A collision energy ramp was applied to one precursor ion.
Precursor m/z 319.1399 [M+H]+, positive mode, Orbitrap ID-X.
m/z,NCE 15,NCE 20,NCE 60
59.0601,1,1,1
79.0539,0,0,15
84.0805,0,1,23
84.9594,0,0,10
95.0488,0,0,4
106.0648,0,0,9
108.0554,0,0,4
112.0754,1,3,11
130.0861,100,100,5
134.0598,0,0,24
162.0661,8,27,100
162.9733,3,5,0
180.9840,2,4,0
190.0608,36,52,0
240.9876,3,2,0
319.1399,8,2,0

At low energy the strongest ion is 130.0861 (C6H12NO2+), but at high energy 162.0661 (C8H8N3O+) outgrows it.
FRAGMENTS	190.0608 C9H8N3O2+; 162.0661 C8H8N3O+; 134.0598 C8H8NO+; 130.0861 C6H12NO2+; 112.0754 C6H10NO+; 84.0805 C5H10N+; 79.0539 C6H7+
FORMULA	C15H18N4O4
SMILES	Cc1nc2cc[nH]n2c(=O)c1CC(=O)N1CCCC(C(=O)O)C1
